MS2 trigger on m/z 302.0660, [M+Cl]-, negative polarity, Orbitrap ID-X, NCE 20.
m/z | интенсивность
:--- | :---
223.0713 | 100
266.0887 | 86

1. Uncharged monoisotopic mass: 267.0968
2. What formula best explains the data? C10H13N5O4
3. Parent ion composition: C10H13ClN5O4-
4. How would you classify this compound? Pyrimidine 2,3-dideoxyribonucleosides
5. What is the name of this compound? zidovudine [azt]
6. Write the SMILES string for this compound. Cc1cn(C2CC(N=[N+]=[N-])C(CO)O2)c(=O)[nH]c1=O
